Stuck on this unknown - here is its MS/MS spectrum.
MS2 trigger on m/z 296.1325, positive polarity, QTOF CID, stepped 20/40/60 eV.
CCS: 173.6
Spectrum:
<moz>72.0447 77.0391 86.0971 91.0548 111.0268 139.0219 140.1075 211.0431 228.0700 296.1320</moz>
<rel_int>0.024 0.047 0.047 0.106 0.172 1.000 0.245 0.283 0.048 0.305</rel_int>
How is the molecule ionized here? [M+H]+
Formula: C15H21NO3S
Candidate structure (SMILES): Cc1cccc(S(=O)(=O)CCC(=O)NC2CCCC2)c1
Chemical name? N-cyclopentyl-3-(3-methylbenzenesulfonyl)propanamide
